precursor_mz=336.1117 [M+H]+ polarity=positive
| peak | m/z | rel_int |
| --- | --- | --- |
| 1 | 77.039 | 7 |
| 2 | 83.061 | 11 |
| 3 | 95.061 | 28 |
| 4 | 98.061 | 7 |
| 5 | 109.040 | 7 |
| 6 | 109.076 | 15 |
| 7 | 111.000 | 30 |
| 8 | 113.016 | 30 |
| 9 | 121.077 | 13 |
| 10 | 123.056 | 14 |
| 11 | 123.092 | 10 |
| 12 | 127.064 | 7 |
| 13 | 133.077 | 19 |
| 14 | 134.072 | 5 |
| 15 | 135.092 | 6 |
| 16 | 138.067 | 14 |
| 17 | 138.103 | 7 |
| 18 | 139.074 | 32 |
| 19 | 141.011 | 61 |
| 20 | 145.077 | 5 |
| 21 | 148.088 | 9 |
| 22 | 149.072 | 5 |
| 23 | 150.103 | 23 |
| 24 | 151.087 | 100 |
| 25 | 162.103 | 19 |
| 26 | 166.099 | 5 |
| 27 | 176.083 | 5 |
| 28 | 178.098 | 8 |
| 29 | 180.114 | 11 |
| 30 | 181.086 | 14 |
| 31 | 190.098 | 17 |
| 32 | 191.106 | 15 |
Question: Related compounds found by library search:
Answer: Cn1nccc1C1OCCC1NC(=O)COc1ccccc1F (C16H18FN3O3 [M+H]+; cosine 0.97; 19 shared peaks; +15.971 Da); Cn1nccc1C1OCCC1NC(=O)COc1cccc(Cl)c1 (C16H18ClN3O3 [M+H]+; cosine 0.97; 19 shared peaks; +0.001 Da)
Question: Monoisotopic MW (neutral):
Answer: 335.1037
Question: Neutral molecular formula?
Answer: C16H18ClN3O3
Question: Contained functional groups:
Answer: amide; benzene ring; pyrazole; aryl chloride
Question: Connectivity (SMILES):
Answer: Cn1nccc1C1OCCC1NC(=O)COc1ccc(Cl)cc1
Question: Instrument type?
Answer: Bruker timsTOF Pro 2
Question: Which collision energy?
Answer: 40 eV
Question: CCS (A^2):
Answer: 180.1
